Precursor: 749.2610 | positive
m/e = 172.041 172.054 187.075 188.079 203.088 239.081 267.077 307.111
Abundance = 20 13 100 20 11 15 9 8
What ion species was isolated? [2M+H]+
Exact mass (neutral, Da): 374.1267
Give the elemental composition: C22H18N2O4
Assign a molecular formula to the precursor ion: C44H37N4O8+
For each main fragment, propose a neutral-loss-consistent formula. 267.077 C15H11N2O3+; 239.081 C14H11N2O2+; 187.075 C12H11O2+; 172.041 C10H6NO2+
Tentative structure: COc1ccc(C(NC(=O)c2cc(O)nc3ccccc23)c2ccco2)cc1
Which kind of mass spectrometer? Bruker timsTOF Pro 2
CE: 60 eV
CCS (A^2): 257.8
